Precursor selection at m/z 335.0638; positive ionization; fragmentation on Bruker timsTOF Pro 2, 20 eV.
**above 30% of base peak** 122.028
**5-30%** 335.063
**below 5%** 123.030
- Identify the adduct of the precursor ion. [M+H]+
- Candidate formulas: C12H8F2N8S (+1.4 ppm), C13H16ClFN2O3S (+3.3 ppm), C8H10F4N4O6 (+8.6 ppm), C12H15ClF4O4 (-8.9 ppm); 112 CHNOPSFCl formulas within 10 ppm
- Elemental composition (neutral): C13H16ClFN2O3S
- Which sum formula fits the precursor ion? C13H17ClFN2O3S+
- Key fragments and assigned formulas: 122.028 C3H8NO2S+
- Candidate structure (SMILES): CN(CC(=O)N1CCCc2ccc(F)c(Cl)c21)S(C)(=O)=O
